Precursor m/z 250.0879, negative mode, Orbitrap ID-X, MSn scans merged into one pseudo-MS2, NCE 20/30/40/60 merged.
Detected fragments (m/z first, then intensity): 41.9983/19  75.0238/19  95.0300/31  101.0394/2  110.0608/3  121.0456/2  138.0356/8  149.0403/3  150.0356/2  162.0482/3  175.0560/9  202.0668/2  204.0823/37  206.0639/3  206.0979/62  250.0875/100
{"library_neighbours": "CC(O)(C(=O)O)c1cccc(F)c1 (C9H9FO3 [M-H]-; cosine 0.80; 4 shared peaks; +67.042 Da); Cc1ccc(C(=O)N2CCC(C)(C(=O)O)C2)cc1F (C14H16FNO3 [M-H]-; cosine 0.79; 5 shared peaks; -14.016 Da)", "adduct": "[M-H]-", "formula": "C13H14FNO3", "fragments": "206.0979 C12H13FNO-; 204.0823 C12H11FNO-; 175.0560 C11H8FO-; 162.0482 C10H7FO-; 138.0356 C7H5FNO-; 95.0300 C6H4F-; 75.0238 C6H3-; 41.9983 CNO-", "neutral_losses": "CO2 (carbon dioxide) to 206.0979, CH2O2 (formic acid (or H2O + CO)) to 204.0823", "smiles": "O=C(O)C1CCN(C(=O)c2ccc(F)cc2)CC1"}
